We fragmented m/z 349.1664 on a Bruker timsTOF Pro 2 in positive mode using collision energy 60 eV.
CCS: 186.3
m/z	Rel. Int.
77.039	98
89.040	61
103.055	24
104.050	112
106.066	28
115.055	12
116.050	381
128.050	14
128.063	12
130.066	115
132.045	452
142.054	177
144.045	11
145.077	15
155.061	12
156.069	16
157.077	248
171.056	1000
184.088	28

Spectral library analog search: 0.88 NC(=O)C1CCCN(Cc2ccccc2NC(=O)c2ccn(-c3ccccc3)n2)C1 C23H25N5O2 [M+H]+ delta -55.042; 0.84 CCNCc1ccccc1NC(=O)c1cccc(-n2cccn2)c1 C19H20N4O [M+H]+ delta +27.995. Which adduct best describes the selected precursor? [M+H]+. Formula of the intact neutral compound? C20H20N4O2. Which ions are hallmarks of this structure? 77.039 = phenyl. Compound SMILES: n1c(C(=O)Nc2ccccc2CN(C)C(C)=O)ccn1-c1ccccc1.
